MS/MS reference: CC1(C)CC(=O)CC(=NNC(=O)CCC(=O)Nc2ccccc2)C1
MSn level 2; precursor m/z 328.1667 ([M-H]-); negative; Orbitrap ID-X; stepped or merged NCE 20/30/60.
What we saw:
mass 328.166 | int 100 | id C18H22N3O3-
mass 310.155 | int 3 | id C18H20N3O2-
mass 235.108 | int 92 | id C12H15N2O3-
mass 217.097 | int 4 | id C12H13N2O2-
mass 192.102 | int 2 | id C11H14NO2-
mass 189.102 | int 4 | id C11H13N2O-
mass 174.055 | int 25 | id C10H8NO2-
mass 153.103 | int 38 | id C8H13N2O-
mass 146.060 | int 16 | id C9H8NO-
mass 138.092 | int 16 | id C8H12NO-
mass 137.084 | int 5 | id C8H11NO-
mass 122.060 | int 17 | id C7H8NO-
mass 98.024 | int 70 | id C4H4NO2-
mass 97.016 | int 3 | id C4H3NO2-
mass 96.008 | int 3 | id C4H2NO2-
mass 92.050 | int 25 | id C6H6N-
mass 81.021 | int 7 | id C4H3NO-
mass 41.998 | int 9 | id CNO-
